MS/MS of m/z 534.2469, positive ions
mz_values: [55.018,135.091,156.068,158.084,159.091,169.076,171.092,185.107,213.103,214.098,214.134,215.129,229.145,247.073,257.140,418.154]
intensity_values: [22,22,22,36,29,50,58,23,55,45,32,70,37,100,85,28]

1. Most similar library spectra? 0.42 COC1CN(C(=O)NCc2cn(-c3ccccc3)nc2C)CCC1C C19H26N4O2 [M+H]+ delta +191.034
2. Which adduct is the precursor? [M+H]+
3. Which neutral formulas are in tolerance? C30H30F3N5O (-1.2 ppm), C17H37F2N9O4S2 (+3.4 ppm), C16H36F5N7O5S (-4.2 ppm), C29H35ClF3N3O (-4.6 ppm); 135 CHNOPSFCl formulas within 5 ppm
4. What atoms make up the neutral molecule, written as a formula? C30H30F3N5O
5. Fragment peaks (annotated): 257.140 C14H17N4O+; 229.145 C13H17N4+; 215.129 C12H15N4+; 213.103 C13H13N2O+; 159.091 C10H11N2+
6. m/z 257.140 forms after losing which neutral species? C16H14F3N
7. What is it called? ILK-IN-2
8. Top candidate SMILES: CNC(=O)CCc1cc(-c2ccc(-c3ccc(C(F)(F)F)cc3)cc2)nn1-c1ccc(N2CCNCC2)cc1
9. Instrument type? Orbitrap ID-X
10. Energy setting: 60% (normalized)
